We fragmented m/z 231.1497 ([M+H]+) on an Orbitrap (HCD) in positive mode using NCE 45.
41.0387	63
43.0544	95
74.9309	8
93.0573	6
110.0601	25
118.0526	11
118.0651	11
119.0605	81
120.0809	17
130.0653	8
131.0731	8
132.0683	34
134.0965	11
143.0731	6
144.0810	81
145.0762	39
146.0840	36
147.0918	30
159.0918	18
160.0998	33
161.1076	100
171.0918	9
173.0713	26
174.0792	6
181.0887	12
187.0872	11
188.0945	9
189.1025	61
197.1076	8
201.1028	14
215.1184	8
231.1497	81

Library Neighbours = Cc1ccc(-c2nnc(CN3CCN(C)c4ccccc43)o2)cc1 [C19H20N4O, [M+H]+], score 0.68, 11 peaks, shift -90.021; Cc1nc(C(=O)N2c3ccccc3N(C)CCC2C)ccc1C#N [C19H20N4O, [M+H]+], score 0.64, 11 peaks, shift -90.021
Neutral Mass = 230.1419
Formula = C14H18N2O
Precursor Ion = C14H19N2O+
Fragments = 161.1076 C10H13N2+, 144.0810 C10H10N+, 43.0544 C3H7+
Class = Organoheterocyclic compounds / Pyrazolopyridines
Smiles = CC(C)C(=O)c1c(C(C)C)nn2ccccc12
Name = ibudilast
